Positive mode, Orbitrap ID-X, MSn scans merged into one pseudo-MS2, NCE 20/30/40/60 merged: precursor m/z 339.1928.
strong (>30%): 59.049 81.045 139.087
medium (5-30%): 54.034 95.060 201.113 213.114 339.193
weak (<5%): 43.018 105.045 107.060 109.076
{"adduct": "[M+H]+", "precursor_ion": "C18H23N6O+", "formula": "C18H22N6O", "rdbe": "11", "smiles": "COCCn1cc(CNc2nc(-c3cccnc3)nc(C)c2C)cn1"}
